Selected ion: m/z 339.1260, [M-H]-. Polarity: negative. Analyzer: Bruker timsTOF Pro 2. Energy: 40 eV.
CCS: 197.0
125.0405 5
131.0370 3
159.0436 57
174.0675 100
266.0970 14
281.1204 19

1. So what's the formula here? C18H17FN4O2
2. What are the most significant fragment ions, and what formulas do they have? 281.1204 C16H14FN4-; 174.0675 C9H8N3O-
3. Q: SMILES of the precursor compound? Cc1ccc(NC(=O)COc2ccc(-c3ncnn3C)cc2)cc1F
